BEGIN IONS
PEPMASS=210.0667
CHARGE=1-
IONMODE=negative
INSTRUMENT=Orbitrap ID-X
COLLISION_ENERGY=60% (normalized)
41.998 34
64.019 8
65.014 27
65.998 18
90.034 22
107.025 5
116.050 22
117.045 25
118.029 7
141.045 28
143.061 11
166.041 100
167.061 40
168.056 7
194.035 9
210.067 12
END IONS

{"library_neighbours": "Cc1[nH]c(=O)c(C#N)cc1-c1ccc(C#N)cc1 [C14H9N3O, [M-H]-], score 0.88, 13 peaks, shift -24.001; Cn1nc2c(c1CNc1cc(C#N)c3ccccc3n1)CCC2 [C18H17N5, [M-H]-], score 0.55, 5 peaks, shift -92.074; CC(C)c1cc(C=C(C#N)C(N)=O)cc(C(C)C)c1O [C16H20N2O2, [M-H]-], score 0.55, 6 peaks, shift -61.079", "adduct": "[M-H]-", "formula": "C12H9N3O", "class": "Bipyridines and oligopyridines", "smiles": "Cc1[nH]c(=O)c(C#N)cc1-c1ccncc1", "name": "milrinone"}
